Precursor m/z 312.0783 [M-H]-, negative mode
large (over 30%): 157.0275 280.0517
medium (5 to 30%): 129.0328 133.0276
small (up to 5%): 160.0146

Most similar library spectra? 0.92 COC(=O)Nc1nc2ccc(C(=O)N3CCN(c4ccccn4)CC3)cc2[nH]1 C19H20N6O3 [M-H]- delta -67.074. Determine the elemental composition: C16H12FN3O3. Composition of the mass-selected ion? C16H11FN3O3-. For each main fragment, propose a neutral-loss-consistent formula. 280.0517 C15H7FN3O2-, 157.0275 C8H3N3O-, 129.0328 C7H3N3-. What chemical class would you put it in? Benzene and substituted derivatives / Benzophenones. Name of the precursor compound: Flubendazole. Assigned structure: COC(=O)Nc1nc2ccc(C(=O)c3ccc(F)cc3)cc2[nH]1. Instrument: Orbitrap ID-X. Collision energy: 60% (normalized).
